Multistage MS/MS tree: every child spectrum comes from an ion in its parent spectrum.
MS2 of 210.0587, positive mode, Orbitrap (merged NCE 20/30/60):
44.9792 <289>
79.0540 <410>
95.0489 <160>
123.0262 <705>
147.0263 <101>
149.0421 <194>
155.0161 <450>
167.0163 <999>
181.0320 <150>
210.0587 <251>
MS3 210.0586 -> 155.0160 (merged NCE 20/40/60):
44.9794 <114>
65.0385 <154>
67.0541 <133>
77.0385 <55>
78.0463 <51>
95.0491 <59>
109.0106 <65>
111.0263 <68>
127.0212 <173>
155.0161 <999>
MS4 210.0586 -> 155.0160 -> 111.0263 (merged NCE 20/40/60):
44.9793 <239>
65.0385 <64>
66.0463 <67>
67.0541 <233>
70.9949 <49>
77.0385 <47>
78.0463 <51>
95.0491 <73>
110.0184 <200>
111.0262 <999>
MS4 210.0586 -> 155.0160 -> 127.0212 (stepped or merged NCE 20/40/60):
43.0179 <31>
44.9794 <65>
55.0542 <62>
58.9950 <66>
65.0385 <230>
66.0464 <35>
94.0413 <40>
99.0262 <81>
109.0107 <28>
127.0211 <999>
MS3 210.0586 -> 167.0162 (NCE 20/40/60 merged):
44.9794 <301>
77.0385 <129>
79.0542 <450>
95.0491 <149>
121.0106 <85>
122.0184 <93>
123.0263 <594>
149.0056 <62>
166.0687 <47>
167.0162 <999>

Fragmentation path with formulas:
C10H12NO2S+ -(C3H5N)-> C7H7O2S+ -(CO2)-> C6H7S+
C10H12NO2S+ -(C3H5N)-> C7H7O2S+ -(CO)-> C6H7OS+
C10H12NO2S+ -(C2H5N)-> C8H7O2S+
{"adduct": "[M+H]+", "formula": "C10H11NO2S", "smiles": "O=C(O)c1cc2c(s1)CN(C1CC1)C2"}
